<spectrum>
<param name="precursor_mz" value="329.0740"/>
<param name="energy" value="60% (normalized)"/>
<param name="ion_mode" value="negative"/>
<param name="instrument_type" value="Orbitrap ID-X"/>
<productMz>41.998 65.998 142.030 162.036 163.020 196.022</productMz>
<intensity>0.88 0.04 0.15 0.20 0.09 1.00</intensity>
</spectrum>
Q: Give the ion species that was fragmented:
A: [M-H]-
Q: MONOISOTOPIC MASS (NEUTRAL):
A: 330.0816
Q: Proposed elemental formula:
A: C17H12F2N2O3
Q: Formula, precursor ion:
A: C17H11F2N2O3-
Q: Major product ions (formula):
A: 196.022 C9H4F2NO2-, 162.036 C9H5FNO-, 41.998 CNO-
Q: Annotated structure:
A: O=C(CN1C(=O)c2ccccc2C(F)(F)C1=O)Nc1ccccc1
